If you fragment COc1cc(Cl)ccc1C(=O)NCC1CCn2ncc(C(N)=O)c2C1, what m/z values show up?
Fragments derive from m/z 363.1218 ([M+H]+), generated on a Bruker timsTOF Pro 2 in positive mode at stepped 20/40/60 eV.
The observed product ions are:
{106.0651, 55} [C7H8N+]  {110.9998, 42} [C6H4Cl+]  {125.9869, 43}  {133.0761, 46} [C8H9N2+]  {161.0713, 482} [C9H9N2O+]  {169.0054, 343} [C8H6ClO2+]  {179.0820, 58}  {312.0539, 51} [C16H11ClN3O2+]  {313.0607, 94} [C16H12ClN3O2+]  {314.0574, 39}  {328.0848, 230} [C17H15ClN3O2+]  {346.0958, 1000} [C17H17ClN3O3+]
CCS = 181.5
